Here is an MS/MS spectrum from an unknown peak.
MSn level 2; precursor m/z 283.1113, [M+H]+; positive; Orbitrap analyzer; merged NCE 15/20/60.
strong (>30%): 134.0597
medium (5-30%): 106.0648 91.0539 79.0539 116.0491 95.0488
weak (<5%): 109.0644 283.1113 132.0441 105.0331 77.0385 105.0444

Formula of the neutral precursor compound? C13H18N2O3S
Can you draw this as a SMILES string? CNc1ccccc1C(=O)N(C)C1CCS(=O)(=O)C1
